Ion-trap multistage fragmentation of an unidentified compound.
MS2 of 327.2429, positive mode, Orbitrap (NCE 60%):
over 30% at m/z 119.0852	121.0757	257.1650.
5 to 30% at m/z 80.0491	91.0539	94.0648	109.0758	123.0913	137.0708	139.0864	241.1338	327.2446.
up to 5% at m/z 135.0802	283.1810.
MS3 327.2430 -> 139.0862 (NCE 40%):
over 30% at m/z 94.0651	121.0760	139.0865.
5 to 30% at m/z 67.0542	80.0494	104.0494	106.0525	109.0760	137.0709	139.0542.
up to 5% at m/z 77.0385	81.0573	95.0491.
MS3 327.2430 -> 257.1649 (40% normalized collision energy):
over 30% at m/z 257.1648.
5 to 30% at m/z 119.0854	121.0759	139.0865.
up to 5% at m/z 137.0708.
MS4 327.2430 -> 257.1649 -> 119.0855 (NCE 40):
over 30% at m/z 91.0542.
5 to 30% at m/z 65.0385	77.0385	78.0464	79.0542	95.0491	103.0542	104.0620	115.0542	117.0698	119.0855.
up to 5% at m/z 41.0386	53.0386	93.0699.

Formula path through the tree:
C21H31N2O+ -(C14H20)-> C7H11N2O+
C21H31N2O+ -(C5H10)-> C16H21N2O+ -(C7H10N2O)-> C9H11+
By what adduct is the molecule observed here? [M+H]+
Formula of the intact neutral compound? C21H30N2O
2D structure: CCC(CC)Nc1cc(C)nc(Oc2c(C)cc(C)cc2C)c1C
